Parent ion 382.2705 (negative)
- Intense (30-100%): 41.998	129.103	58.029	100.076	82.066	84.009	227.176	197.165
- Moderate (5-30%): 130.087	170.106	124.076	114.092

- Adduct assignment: [M-H]-
- Mass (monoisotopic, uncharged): 383.2784
- What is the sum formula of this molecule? C20H37N3O4
- Can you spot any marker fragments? 41.998 = cyanate
- Class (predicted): Organic acids and derivatives > Carboxylic acids and derivatives > Amino acids, peptides, and analogues
- What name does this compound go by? Calpain inhibitor I
- Which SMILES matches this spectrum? CCCCC(C=O)NC(=O)C(CC(C)C)NC(=O)C(CC(C)C)NC(C)=O
- Instrument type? Orbitrap ID-X
- Energy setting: NCE 60%
